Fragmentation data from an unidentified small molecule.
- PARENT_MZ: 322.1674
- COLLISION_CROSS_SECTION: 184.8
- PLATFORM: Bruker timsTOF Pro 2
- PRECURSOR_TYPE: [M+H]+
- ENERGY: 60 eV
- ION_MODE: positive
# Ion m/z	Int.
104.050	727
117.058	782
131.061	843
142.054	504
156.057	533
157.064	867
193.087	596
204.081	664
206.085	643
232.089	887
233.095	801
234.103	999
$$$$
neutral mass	321.1590
precursor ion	C18H20N5O+
fragments	234.103 C15H12N3+, 232.089 C15H10N3+, 156.057 C9H6N3+, 142.054 C9H6N2+
formula	C18H19N5O
smiles	c1cccc(-n2cc(CNC(=O)NCC)c(-c3ccncc3)n2)c1
